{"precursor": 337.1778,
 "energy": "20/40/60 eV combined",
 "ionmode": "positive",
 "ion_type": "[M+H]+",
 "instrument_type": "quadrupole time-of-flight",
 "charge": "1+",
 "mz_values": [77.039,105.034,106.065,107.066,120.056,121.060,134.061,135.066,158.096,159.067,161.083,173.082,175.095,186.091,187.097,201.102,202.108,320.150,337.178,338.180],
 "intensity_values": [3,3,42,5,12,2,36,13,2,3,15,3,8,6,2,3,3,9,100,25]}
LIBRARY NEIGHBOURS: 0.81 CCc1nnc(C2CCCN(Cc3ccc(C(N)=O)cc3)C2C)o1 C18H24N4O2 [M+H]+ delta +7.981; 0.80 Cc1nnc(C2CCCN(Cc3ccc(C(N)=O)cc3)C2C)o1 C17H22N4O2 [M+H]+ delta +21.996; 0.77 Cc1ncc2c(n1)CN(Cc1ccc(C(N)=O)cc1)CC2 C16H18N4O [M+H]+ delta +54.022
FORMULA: C18H20N6O
SMILES: NC(=O)c1ccc(CN2CCC(Nc3ccc4nccn4n3)C2)cc1
NAME: 4-{[3-({imidazo[1,2-b]pyridazin-6-yl}amino)pyrrolidin-1-yl]methyl}benzamide
